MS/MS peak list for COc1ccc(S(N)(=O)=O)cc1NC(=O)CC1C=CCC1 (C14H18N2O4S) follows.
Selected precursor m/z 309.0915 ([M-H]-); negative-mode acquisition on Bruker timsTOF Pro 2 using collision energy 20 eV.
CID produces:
strong (>30%): 277.0657 [C13H13N2O3S-] 309.0917 [C14H17N2O4S-]
medium (5-30%): 186.0103 [C6H6N2O3S-] 201.0340 [C7H9N2O3S-]
weak (<5%): 212.9980 [C7H5N2O4S-] 187.0187 211.0181 [C8H7N2O3S-] 210.0096 [C8H6N2O3S-]
Ion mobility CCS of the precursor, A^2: 174.8
